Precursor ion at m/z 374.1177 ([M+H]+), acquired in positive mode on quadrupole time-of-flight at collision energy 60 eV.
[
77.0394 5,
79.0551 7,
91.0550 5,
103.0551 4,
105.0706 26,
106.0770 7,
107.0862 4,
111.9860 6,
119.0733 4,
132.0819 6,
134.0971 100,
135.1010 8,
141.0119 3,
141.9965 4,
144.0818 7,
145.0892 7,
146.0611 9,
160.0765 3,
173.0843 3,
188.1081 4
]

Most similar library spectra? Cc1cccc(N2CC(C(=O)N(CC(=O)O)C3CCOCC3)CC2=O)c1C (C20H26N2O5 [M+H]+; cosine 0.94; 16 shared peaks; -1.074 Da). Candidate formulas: C18H17ClFN5O (-0.4 ppm), C21H18F3NS (-2.1 ppm), C18H19N3O4S (+2.1 ppm), C10H23N5O6S2 (+3.9 ppm), C14H19N3O9 (-4.6 ppm); 114 CHNOPSFCl formulas within 10 ppm. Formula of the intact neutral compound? C18H19N3O4S. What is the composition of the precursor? C18H20N3O4S+. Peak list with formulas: 146.0611 C9H8NO+, 134.0971 C9H12N+, 105.0706 C8H9+. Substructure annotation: carboxylic acid; amide; lactam; benzene ring; thiazole. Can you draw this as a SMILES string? Cc1cccc(N2CC(C(=O)NCc3nc(C(=O)O)cs3)CC2=O)c1C.
